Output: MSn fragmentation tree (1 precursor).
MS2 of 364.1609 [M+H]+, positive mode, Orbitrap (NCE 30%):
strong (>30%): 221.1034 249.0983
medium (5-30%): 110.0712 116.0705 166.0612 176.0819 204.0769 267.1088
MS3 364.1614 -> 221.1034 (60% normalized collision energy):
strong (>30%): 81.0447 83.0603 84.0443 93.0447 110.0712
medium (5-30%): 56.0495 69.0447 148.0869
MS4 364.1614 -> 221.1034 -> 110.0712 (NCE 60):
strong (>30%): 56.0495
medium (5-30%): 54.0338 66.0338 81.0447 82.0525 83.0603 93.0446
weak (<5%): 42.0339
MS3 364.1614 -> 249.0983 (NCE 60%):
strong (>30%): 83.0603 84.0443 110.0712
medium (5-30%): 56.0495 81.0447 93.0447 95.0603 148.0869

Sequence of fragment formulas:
C16H22N5O5+ -(C6H9NO3)-> C10H13N4O2+ -(C5H5NO2)-> C5H8N3+
C16H22N5O5+ -(C5H9NO2)-> C11H13N4O3+
- Formula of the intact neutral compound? C16H21N5O5
- Which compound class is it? Organic Polymers > Polypeptides
- Identify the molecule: Pglu-his-pro
- Predicted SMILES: O=C1CCC(C(=O)NC(Cc2cnc[nH]2)C(=O)N2CCCC2C(=O)O)N1
